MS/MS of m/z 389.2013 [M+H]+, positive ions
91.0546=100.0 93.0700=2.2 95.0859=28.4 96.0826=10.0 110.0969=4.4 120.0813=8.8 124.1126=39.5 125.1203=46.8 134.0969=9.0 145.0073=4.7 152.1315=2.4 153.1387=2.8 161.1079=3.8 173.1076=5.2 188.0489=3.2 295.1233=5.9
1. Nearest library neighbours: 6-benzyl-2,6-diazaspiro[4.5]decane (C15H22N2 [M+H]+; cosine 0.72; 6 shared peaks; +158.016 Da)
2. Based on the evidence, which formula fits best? C20H28N4O2S
3. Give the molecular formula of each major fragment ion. 295.1233 C13H19N4O2S+, 134.0969 C9H12N+, 125.1203 C8H15N+, 124.1126 C8H14N+, 120.0813 C8H10N+, 96.0826 C6H10N+, 95.0859 C7H11+, 91.0546 C7H7+
4. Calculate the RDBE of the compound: 9
5. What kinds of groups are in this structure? tertiary amine; sulfonamide; benzene ring; piperazine; pyrazole
6. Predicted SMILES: Cn1cc(S(=O)(=O)N2CCN(Cc3ccccc3)C3(CCCCC3)C2)cn1
7. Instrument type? Bruker timsTOF Pro 2
8. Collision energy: 40 eV
9. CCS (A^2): 190.0
